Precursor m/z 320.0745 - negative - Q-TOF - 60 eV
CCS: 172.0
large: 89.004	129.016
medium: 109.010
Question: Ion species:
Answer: [M-H]-
Question: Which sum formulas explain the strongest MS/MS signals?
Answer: 129.016 C6H3F2O-; 109.010 C6H2FO-; 89.004 C6HO-
Question: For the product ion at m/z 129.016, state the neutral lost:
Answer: C10H9NO3
Question: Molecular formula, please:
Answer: C16H13F2NO4
Question: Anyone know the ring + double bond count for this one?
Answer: 10
Question: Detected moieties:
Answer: carboxylic acid, amide, benzene ring, aryl fluoride
Question: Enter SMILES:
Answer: C(COc1ccc(F)cc1F)NC(=O)c1cccc(C(=O)O)c1
